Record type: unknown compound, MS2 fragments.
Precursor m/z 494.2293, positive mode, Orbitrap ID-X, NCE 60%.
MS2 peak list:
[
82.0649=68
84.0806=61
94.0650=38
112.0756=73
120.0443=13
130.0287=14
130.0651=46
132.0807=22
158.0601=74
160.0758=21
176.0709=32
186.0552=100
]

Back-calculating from [M+H]+, 494.2293 - 1.0073 yields a neutral mass of 493.2220 Da.
116 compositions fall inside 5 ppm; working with C28H27N7O2 (-1.2 ppm; RDBE 19).
With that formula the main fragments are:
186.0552 C11H8NO2+, loss of C17H20N6
176.0709 C10H10NO2+, loss of C18H18N6
158.0601 C10H8NO+, loss of C18H20N6O
132.0807 C9H10N+, loss of C19H18N6O2
130.0651 C9H8N+, loss of C19H20N6O2
112.0756 C6H10NO+, loss of C22H18N6O
94.0650 C6H8N+, loss of C22H20N6O2
84.0806 C5H10N+, loss of C23H18N6O2
82.0649 C5H8N+, loss of C23H20N6O2
These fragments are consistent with JNK-IN-7, C28H27N7O2 (CN(C)CC=CC(=O)Nc1cccc(C(=O)Nc2ccc(Nc3nccc(-c4cccnc4)n3)cc2)c1).
